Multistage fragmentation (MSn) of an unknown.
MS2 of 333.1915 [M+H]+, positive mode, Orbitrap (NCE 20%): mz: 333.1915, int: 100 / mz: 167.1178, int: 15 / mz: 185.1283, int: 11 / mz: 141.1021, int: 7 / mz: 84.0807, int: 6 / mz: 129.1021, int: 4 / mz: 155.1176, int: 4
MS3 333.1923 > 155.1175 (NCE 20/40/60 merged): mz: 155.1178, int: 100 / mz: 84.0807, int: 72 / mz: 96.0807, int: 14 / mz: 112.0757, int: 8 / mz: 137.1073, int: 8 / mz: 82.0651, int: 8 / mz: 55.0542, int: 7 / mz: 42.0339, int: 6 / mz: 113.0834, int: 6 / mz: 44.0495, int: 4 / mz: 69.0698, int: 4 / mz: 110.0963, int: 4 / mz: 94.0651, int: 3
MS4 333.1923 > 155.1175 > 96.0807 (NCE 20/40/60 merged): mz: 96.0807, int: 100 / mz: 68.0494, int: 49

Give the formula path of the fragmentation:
C17H25N4O3+ -(C9H10N2O2)-> C8H15N2O+ -(C2H5NO)-> C6H10N+
Formula: C17H24N4O3. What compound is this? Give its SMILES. COc1cncc(C(=O)NC2CN(C3CCCN(C)C3=O)C2)c1C.
